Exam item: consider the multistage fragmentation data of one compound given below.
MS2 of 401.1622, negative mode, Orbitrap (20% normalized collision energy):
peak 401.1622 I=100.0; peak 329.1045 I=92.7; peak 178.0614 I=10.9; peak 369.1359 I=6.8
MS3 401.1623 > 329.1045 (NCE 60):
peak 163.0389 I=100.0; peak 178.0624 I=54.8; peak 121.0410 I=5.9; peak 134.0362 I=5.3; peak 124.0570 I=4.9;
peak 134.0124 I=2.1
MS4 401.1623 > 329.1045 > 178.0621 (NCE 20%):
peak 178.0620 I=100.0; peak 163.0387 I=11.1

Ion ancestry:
C20H22FN4O4- -(CH9FO2)-> C19H13N4O2- -(C11H5N)-> C8H8N3O2-
adduct	[M-H]-
formula	C20H23FN4O4
smiles	COCCCn1c(C(=O)Nc2ccc(C)c(F)c2)cc2c(=O)n(C)c(=O)n(C)c21
